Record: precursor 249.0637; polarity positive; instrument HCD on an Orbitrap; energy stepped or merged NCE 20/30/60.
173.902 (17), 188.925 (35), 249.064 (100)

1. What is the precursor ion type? [M+Na]+
2. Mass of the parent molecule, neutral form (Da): 226.0742
3. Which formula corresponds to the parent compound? C13H10N2O2
